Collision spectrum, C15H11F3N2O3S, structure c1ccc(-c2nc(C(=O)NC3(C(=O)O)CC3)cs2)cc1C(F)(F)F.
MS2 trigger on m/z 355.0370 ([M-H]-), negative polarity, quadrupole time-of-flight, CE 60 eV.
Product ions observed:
"266.0276","19"
"266.0225","10"
"253.0032","12" C11H4F3N2S-
"240.0294","12"
"235.0448","13"
"234.0508","25"
"228.0154","13"
"228.0100","58" C10H5F3NS-
"215.0021","21"
"208.0182","18"
"203.0141","12"
"201.9926","16"
"170.0233","9"
"145.0276","64" C7H4F3-
"144.0219","9"
"140.0223","18"
"140.0172","100"
"97.0109","22"
"90.0329","7"
"85.0119","10"
Collision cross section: 186.6
